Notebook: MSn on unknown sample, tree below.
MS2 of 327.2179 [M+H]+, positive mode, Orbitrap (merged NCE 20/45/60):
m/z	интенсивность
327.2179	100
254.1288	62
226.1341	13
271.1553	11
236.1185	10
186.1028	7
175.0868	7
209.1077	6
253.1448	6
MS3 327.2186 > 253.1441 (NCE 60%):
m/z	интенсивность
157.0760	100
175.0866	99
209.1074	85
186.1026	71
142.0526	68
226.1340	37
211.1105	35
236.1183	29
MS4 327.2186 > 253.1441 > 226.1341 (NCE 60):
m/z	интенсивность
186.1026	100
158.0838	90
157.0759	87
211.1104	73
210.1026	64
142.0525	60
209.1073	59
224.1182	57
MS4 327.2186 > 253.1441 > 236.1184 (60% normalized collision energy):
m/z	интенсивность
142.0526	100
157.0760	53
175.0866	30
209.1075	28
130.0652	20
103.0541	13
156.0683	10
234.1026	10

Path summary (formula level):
C19H27N4O+ -(C4H10O)-> C15H17N4+ -(CHN)-> C14H16N3+
C19H27N4O+ -(C4H10O)-> C15H17N4+ -(H3N)-> C15H14N3+
1. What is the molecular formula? C19H26N4O
2. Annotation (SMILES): Cc1cc(C)c2ccc(N3CCC(C(=O)NC(C)(C)C)C3)nc2n1
